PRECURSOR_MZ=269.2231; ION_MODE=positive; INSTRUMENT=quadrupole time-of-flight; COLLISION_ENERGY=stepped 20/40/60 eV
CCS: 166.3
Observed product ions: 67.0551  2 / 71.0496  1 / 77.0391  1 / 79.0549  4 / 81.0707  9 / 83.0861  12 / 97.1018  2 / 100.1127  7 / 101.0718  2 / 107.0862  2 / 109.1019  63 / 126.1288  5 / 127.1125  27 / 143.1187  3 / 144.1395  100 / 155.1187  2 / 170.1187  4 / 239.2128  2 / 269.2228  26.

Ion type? [M+H]+. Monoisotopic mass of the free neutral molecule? 268.2151. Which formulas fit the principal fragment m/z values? 144.1395 C8H18NO+; 127.1125 C8H15O+; 109.1019 C8H13+; 83.0861 C6H11+; 81.0707 C6H9+. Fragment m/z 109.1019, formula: C8H13+. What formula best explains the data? C15H28N2O2. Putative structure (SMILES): C=CCC(CC)NC(=O)NCC1CCOC1C(C)C.
